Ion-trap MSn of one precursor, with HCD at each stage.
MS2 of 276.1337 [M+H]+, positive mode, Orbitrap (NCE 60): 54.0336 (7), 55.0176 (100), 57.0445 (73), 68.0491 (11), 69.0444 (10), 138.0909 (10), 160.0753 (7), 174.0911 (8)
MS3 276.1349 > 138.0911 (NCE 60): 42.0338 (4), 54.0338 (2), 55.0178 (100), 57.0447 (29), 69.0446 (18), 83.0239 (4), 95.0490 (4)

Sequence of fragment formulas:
C14H18N3O3+ -(C6H6N2O2)-> C8H12NO+
Which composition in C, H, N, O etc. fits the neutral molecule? C14H17N3O3. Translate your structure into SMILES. CCc1ccc(O)c(NC(=O)CCc2nc(C)no2)c1.
